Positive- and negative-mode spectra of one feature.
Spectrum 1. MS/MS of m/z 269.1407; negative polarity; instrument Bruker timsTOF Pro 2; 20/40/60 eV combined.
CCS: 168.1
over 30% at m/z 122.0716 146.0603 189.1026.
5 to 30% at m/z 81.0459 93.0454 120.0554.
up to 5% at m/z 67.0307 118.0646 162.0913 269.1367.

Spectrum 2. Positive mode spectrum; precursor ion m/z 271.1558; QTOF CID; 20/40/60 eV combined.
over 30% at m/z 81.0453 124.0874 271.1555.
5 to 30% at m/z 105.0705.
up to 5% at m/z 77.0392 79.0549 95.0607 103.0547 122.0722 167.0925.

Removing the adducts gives 270.1480 from 269.1407 as [M-H]-, 270.1485 from 271.1558 as [M+H]+.
FORMULA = C15H18N4O
FRAGMENTS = from the [M-H]- precursor, 189.1026 C11H13N2O-, 146.0603 C9H8NO-, 122.0716 C6H8N3-, 120.0554 C6H6N3-, 81.0459 C4H5N2-
SMILES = CC(NC(=O)N1CCn2cncc2C1)c1ccccc1
